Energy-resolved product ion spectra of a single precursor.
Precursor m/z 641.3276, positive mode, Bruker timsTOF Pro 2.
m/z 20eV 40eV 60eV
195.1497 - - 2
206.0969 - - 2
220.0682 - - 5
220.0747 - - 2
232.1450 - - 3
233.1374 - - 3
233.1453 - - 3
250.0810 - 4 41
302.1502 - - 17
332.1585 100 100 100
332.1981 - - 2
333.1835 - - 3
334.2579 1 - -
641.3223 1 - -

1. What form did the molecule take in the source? [2M+Na]+
2. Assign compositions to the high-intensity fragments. 332.1585 C15H23N3NaO4+, 250.0810 C9H13N3NaO4+
3. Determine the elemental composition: C15H23N3O4
4. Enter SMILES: Cc1c(NC(=O)C2(O)COC2)c(=O)n(C2CCCCC2)n1C
